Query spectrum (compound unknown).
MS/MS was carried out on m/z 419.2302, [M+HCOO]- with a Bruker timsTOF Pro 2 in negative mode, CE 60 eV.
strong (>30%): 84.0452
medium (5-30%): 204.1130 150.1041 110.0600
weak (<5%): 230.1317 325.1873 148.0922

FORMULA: C20H30N4O3
RDBE: 8
SMILES: Cn1cncc1C1CN(C(=O)CC2(O)CCCC2)CC1CNC(=O)C1CC1
